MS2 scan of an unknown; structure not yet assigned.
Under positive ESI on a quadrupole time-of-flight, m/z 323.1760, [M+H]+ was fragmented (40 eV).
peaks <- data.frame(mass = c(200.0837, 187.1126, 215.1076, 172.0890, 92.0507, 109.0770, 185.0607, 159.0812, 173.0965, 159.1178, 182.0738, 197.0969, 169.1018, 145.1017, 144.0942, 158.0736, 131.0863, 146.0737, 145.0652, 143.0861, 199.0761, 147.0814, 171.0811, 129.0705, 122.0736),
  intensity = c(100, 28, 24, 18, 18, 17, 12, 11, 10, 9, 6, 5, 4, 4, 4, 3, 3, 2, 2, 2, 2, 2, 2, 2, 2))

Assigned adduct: [M+H]+. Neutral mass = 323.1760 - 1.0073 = 322.1687 Da.
formula_candidates=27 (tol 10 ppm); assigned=C20H22N2O2; error=+1.8 ppm; rdbe=11
Subformula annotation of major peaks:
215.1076 C14H15O2+, loss of C6H8N2
200.0837 C13H12O2+, loss of C7H11N2
187.1126 C13H15O+, loss of C7H8N2O
172.0890 C12H12O+, loss of C8H11N2O
92.0507 C6H6N+, loss of C14H17NO2
Solution: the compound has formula C20H22N2O2 and SMILES Cc1cc2c(cc1C)C1(CCO2)CC1C(=O)NCc1ccccn1.
